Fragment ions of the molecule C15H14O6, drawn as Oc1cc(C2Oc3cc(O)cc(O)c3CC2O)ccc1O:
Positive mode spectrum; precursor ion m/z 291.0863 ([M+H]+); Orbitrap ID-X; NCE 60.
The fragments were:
strong (>30%): 123.0440 [C7H7O2+] 139.0390 [C7H7O3+]
medium (5-30%): 55.0179 [C3H3O+] 111.0441 [C6H7O2+] 119.0492 [C8H7O+] 147.0444 [C9H7O2+]
